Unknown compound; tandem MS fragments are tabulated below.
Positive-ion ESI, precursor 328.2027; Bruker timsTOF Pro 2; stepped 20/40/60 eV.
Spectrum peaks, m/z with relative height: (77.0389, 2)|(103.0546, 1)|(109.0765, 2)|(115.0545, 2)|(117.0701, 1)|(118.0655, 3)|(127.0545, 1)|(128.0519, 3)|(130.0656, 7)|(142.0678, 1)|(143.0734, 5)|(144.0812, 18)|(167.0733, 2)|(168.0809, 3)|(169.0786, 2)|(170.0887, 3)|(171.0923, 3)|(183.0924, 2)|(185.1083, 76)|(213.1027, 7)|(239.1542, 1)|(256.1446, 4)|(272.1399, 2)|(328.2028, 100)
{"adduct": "[M+H]+", "formula": "C19H25N3O2", "smiles": "Cc1nn(-c2ccccc2)c(C)c1CC(=O)N1CCOCC1(C)C"}
